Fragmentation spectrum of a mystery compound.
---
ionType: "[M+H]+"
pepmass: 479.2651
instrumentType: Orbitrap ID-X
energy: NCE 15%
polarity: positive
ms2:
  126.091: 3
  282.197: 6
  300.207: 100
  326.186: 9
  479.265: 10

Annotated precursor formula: C27H35N4O4+
Neutral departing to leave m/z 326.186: C8H11NO2
Which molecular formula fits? C27H34N4O4
Note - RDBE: 13
What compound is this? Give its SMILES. COC(=O)c1c(C)[nH]c(C(=O)N2CCC(CC(=O)NCCc3c[nH]c4ccc(C)cc34)CC2)c1C
